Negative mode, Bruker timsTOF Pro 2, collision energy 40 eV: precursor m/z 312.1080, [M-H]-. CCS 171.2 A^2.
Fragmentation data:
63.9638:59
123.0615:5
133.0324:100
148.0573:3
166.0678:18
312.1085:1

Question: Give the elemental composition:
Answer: C15H20FNO3S
Question: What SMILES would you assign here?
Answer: O=S1(=O)CCCCC1CNC(=O)c1c(C)cc(F)cc1C
